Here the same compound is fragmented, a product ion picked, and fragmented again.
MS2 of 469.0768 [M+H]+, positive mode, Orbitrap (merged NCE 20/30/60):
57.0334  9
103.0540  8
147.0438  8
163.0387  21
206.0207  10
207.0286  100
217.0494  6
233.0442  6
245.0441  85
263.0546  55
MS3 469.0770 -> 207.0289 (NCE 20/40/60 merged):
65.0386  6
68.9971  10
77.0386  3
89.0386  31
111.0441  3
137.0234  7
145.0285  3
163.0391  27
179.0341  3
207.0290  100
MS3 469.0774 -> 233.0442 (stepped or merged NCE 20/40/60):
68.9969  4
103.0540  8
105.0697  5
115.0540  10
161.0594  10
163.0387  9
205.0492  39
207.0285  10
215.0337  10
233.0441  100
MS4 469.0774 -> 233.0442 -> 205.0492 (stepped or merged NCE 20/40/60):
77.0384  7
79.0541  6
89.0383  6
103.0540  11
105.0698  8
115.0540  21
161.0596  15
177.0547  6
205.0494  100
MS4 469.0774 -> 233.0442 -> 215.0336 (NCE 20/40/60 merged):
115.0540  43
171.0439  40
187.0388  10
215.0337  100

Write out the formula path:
C23H17O11+ -(C13H10O6)-> C10H7O5+
C23H17O11+ -(C11H8O6)-> C12H9O5+ -(CO)-> C11H9O4+
C23H17O11+ -(C11H8O6)-> C12H9O5+ -(H2O)-> C12H7O4+
Based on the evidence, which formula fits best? C23H16O11
Give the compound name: cromolyn
Propose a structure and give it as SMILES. O=C(O)c1cc(=O)c2c(OCC(O)COc3cccc4oc(C(=O)O)cc(=O)c34)cccc2o1
